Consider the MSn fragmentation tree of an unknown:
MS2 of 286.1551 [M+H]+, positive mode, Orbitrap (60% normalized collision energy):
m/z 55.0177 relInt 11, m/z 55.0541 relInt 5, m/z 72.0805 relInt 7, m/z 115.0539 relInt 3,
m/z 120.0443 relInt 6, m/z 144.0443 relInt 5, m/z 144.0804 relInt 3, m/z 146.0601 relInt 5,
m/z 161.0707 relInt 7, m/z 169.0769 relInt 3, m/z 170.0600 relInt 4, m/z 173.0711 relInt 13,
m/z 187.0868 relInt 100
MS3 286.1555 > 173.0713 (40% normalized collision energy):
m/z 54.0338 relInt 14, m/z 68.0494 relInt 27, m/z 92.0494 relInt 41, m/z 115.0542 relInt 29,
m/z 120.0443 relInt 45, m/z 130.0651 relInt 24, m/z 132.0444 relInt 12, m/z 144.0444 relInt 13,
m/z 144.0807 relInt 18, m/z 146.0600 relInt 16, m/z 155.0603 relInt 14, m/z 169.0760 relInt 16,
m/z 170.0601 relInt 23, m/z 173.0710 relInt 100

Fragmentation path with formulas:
C16H20N3O2+ -(C6H11NO)-> C10H9N2O+
- Based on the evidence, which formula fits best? C16H19N3O2
- Deduced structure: C1(C)CC1NC(=O)CCCc1nc2ccccc2c(=O)[nH]1
